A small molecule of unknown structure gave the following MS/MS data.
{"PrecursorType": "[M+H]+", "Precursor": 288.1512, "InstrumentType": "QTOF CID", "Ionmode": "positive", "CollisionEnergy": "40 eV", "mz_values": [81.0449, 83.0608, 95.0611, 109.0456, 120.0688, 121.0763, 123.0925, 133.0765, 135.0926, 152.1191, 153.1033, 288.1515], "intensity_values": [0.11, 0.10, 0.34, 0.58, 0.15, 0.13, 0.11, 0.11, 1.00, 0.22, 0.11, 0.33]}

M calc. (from [M+H]+): 288.1512 - 1.0073 = 287.1439 Da
Mass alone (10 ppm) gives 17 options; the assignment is C16H18FN3O, error +1.9 ppm, RDBE 9.
Interpreting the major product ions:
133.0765 C8H9N2+, loss of C8H10FNO
121.0763 C7H9N2+, loss of C9H10FNO
109.0456 C7H6F+, loss of C9H13N3O; fluorobenzyl
83.0608 C4H7N2+, loss of C12H12FNO
81.0449 C4H5N2+, loss of C12H14FNO
The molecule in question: 2-(2-fluorophenyl)-N-({5H,6H,7H,8H-imidazo[1,2-a]pyridin-6-yl}methyl)acetamide (C16H18FN3O), SMILES O=C(Cc1ccccc1F)NCC1CCc2nccn2C1.
